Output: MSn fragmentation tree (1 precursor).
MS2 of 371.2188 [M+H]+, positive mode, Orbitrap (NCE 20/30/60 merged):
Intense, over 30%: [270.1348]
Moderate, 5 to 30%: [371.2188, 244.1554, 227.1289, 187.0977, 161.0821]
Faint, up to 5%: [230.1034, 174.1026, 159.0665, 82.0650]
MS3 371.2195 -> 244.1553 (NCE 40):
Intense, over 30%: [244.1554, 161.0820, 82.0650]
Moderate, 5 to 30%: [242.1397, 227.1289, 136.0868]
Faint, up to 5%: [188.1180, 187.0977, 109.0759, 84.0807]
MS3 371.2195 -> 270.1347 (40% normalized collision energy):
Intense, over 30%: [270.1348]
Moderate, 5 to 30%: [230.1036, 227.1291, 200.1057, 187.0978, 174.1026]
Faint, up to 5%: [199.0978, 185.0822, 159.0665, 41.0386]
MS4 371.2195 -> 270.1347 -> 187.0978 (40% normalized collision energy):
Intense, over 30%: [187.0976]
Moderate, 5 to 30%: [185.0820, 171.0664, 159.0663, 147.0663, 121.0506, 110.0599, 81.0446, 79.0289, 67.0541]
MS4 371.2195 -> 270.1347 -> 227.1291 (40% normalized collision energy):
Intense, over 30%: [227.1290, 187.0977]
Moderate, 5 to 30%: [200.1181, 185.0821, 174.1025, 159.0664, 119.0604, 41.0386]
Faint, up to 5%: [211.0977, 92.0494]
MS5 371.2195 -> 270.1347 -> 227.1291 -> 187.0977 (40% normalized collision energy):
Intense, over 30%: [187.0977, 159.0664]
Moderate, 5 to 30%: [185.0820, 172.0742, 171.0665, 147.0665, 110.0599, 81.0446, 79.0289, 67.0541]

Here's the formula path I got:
C19H27N6O2+ -(C6H9NO2)-> C13H18N5+
C19H27N6O2+ -(C5H11NO)-> C14H16N5O+ -(C4H5NO)-> C10H11N4+
C19H27N6O2+ -(C5H11NO)-> C14H16N5O+ -(CHNO)-> C13H15N4+ -(C3H4)-> C10H11N4+
Suggest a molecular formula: C19H26N6O2
Deduced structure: O=C(NC1CCOCC1)N1CCC(c2nnc3ccc(C4CC4)nn23)CC1
